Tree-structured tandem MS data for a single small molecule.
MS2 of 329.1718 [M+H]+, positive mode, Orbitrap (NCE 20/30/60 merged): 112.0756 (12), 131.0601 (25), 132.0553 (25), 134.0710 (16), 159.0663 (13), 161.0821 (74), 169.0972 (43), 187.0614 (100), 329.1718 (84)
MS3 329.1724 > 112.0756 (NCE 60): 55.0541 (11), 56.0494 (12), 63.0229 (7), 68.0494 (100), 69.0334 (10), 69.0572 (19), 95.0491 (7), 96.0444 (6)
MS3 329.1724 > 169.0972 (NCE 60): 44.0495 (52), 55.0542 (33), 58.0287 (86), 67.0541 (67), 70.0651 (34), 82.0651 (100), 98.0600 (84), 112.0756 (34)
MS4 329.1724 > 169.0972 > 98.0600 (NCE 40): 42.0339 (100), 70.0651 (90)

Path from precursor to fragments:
C16H21N6O2+ -(C10H11N5O)-> C6H10NO+
C16H21N6O2+ -(C8H8N4)-> C8H13N2O2+ -(C3H5NO)-> C5H8NO+
formula: C16H20N6O2
smiles: c1(-n2cc(NC(=O)NCCC3CC(=O)N(C)C3)cn2)ccncc1
name: 3-[2-(1-methyl-5-oxopyrrolidin-3-yl)ethyl]-1-[1-(pyridin-4-yl)-1H-pyrazol-4-yl]urea
